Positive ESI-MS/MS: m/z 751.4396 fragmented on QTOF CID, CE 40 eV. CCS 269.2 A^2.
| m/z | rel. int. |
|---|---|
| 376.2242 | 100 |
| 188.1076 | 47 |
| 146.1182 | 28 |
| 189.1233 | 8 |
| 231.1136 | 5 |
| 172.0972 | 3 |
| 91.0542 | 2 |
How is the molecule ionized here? [2M+H]+
Which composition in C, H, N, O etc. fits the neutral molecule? C20H29N3O4
Product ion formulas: 376.2242 C20H30N3O4+; 231.1136 C13H15N2O2+; 189.1233 C8H17N2O3+; 188.1076 C12H14NO+; 172.0972 C8H14NO3+; 146.1182 C7H16NO2+
Structural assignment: CCOCC1CN(C(=O)NC2CC(=O)N(Cc3ccccc3)C2C)CCO1
